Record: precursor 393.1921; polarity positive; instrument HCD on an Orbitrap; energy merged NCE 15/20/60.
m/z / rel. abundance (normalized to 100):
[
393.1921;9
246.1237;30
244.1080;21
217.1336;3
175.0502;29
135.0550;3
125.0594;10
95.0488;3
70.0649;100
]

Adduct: [M+H]+
Precursor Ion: C22H25N4O3+
Diagnostic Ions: 70.0649 = pyrrolinium (proline/pyrrolidine immonium)
Formula: C22H24N4O3
Rdbe: 13
Groups: methoxy; urea; benzene ring; pyrrolidine
Smiles: COc1cccc(-c2noc(C3CCCN3C(=O)Nc3cc(C)cc(C)c3)n2)c1
